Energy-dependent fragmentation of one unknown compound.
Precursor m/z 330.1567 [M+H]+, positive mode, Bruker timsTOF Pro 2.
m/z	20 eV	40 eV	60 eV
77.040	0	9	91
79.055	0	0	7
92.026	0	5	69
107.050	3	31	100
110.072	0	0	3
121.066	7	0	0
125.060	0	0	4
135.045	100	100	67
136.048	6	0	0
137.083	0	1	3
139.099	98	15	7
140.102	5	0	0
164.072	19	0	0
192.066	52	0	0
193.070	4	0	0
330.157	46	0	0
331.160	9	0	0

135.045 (C8H7O2+) dominates at low energy and 107.050 (C7H7O+) at high energy.
Key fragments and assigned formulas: 192.066 C10H10NO3+; 164.072 C9H10NO2+; 139.099 C6H11N4+; 135.045 C8H7O2+; 107.050 C7H7O+; 77.040 C6H5+
Provide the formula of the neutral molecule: C16H19N5O3
Elucidated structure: COc1cccc(C(=O)NCC(=O)N2CCn3nc(C)nc3C2)c1
Name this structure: 3-methoxy-N-(2-{2-methyl-5H,6H,7H,8H-[1,2,4]triazolo[1,5-a]pyrazin-7-yl}-2-oxoethyl)benzamide
